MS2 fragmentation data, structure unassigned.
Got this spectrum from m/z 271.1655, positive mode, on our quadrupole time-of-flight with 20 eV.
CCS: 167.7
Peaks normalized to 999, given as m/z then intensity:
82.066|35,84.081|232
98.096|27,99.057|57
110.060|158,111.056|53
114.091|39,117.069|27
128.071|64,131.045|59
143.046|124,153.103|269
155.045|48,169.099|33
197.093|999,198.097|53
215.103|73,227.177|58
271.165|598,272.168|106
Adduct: [M+H]+
Formula: C13H22N2O4
Smiles: C1CC(OCC(C)C)CCN1C(=O)C1COC(=O)N1
Name: 4-[4-(2-methylpropoxy)piperidine-1-carbonyl]-1,3-oxazolidin-2-one
